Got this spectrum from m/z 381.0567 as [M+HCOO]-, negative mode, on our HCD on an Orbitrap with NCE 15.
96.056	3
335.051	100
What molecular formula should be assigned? C14H17BrN4O
Fragmentation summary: 335.051 C14H16BrN4O-; 96.056 C4H6N3-
Substance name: N-(4-bromophenyl)-3-(3,5-dimethyl-1H-1,2,4-triazol-1-yl)-2-methylpropanamide
SMILES: Cc1nc(C)n(CC(C)C(=O)Nc2ccc(Br)cc2)n1
